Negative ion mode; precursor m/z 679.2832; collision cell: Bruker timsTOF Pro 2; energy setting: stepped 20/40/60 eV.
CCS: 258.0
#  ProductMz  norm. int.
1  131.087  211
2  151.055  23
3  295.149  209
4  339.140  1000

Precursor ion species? [2M-H]-
What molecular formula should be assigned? C16H24N2O4S
Fragment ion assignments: 131.087 C10H11-
Annotated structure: Cc1ccc(C2CN(S(=O)(=O)N(C)C(C)C)CC2C(=O)O)cc1
